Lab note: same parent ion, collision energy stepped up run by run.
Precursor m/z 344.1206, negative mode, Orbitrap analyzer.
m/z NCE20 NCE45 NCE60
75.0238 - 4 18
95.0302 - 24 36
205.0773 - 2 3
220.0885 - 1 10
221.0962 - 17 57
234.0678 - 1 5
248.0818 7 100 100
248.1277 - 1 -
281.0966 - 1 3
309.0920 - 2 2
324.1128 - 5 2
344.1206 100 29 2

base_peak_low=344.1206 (C21H15FN3O-); base_peak_high=248.0818 (C15H10N3O-)
Question: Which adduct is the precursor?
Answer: [M-H]-
Question: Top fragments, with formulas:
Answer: 248.0818 C15H10N3O-; 220.0885 C14H10N3-; 95.0302 C6H4F-; 75.0238 C6H3-
Question: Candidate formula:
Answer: C21H16FN3O
Question: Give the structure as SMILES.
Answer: Cc1cc(-c2nc3ccccc3[nH]2)ccc1NC(=O)c1ccccc1F
